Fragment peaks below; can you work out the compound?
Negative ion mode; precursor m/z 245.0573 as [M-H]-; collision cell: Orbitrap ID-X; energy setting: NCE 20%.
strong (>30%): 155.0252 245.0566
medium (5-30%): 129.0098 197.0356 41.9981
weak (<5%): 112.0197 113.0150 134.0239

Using [M-H]-, the arithmetic 245.0573 + 1.0073 gives 246.0646 Da for M.
Against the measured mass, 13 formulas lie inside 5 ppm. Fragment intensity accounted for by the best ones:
C5H16ClN4O3P -1.1 ppm, 96%
C9H11FN2O5 -2.5 ppm, 100%
C10H15O5P -4.6 ppm, 91%
best_formula=C9H11FN2O5 ppm_error=-2.5 rdbe=5
Fragment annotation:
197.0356 C8H6FN2O3-, loss of CH4O2
41.9981 CNO-, loss of C8H10FNO4; cyanate
Here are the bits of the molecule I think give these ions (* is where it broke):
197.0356 *C1CC(n2cc(F)c(=O)[nH]c2=O)OC1*
Top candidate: floxuridine, C9H11FN2O5, SMILES O=c1[nH]c(=O)n(C2CC(O)C(CO)O2)cc1F
